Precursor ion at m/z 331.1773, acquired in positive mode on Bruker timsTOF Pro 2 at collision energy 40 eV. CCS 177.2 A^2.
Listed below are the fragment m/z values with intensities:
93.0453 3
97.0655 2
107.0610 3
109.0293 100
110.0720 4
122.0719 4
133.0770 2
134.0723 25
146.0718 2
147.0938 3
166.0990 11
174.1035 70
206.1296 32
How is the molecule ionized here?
[M+H]+
What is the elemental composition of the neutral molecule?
C17H22N4O3
Tentative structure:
COC1CC(CNC(=O)c2cocc2C)N(c2cc(C)ncn2)C1
So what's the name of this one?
N-{[(2S,4S)-4-methoxy-1-(6-methylpyrimidin-4-yl)pyrrolidin-2-yl]methyl}-4-methylfuran-3-carboxamide
